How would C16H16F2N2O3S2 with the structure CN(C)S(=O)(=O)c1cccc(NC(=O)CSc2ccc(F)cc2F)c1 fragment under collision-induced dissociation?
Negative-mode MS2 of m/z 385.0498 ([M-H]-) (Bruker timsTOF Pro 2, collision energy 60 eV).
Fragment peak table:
Big peaks (above 30% of base peak): m/z 93.0155,113.0212,144.9930
Mid-size peaks (5-30%): m/z 73.0092,91.0433 [C6H5N-],92.0279,104.9811,124.9873,228.0287 [C13H7FNS-],256.0238 [C14H7FNOS-]
Small peaks (below 5%): m/z 115.0423,118.9950,136.9862 [C7H2FS-],151.9974 [C7H3FNS-],155.0048,181.0009,183.0496,184.0562,214.0140,215.0215
